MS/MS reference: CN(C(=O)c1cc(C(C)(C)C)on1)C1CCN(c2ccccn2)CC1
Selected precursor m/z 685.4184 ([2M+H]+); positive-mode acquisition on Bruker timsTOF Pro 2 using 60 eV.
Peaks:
m/z 107.061|79 C6H7N2+; 108.045|2 C6H6NO+; 161.103|29; 161.108|100 C10H13N2+
